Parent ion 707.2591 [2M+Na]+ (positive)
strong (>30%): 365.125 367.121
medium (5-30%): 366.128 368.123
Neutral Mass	342.1346
Formula	C16H23ClN2O4
Instrument	Bruker timsTOF Pro 2
Collision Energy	20/40/60 eV combined
Ccs	263.0
